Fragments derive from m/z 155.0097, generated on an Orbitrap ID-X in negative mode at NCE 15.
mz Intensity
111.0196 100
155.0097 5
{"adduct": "[M-H]-", "formula": "C5H4N2O4", "fragments": "111.0196 C4H3N2O2-", "class": "Organoheterocyclic compounds > Diazines > Pyrimidines and pyrimidine derivatives", "np_class": "Alkaloids; Pseudoalkaloids", "groups": "carboxylic acid; pyrimidine", "smiles": "O=C(O)c1cc(=O)[nH]c(=O)[nH]1", "name": "Orotate", "reported_from": "Homo sapiens"}
